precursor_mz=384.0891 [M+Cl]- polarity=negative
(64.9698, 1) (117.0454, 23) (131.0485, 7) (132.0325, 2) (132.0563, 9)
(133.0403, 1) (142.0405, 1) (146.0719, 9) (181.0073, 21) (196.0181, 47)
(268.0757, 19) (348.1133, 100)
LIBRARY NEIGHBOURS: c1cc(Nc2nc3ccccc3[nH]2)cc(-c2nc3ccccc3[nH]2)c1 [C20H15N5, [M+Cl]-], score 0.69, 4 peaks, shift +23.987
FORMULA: C15H19N5O3S
RDBE: 9
GROUPS: alcohol, aniline nitrogen, nitrile, sulfonamide, benzene ring, pyrazole
SMILES: C(Nc1cc(C#N)ccc1S(=O)(=O)NCC(C)(C)O)c1ccn[nH]1
INSTRUMENT: Orbitrap ID-X
COLLISION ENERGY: merged NCE 15/20/60
